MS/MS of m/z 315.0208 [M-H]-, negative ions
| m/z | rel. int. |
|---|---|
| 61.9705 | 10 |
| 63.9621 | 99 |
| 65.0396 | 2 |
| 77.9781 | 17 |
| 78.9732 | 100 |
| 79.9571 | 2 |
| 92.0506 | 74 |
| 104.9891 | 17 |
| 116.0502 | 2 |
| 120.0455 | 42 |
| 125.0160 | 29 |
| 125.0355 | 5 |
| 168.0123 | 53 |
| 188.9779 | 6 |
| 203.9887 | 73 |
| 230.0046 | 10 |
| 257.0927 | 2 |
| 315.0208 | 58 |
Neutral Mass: 316.0285
Formula: C12H13ClN2O4S
Rdbe: 7
Groups: imide, sulfonamide, benzene ring, aryl chloride
Smiles: CN1C(=O)CC(NS(=O)(=O)Cc2ccccc2Cl)C1=O
Instrument: Orbitrap ID-X, MSn scans merged into one pseudo-MS2
Collision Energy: NCE 20/30/40/60 merged
